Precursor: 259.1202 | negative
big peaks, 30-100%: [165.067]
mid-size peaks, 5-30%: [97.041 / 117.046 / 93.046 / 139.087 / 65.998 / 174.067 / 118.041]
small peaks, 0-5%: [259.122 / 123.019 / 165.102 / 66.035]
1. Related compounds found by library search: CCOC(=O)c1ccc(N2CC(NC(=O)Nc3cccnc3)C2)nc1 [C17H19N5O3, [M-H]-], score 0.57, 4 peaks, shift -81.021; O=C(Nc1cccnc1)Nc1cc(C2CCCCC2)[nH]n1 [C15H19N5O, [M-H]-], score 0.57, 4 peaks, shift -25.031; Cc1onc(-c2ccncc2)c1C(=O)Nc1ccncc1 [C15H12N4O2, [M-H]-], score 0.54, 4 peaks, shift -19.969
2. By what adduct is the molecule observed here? [M-H]-
3. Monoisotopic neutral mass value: 260.1273
4. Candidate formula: C13H16N4O2
5. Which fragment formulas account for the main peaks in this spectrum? 174.067 C9H8N3O-, 117.046 C7H5N2-, 97.041 C4H5N2O-
6. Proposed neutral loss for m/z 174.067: C4H7NO
7. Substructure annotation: amide, pyridine, pyrimidine
8. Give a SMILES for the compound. CC(C)NC(=O)CNc1cc(=O)n2ccccc2n1
9. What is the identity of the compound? 2-({4-oxo-4H-pyrido[1,2-a]pyrimidin-2-yl}amino)-N-(propan-2-yl)acetamide
10. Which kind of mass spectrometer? Bruker timsTOF Pro 2
11. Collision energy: stepped 20/40/60 eV
12. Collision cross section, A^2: 166.1
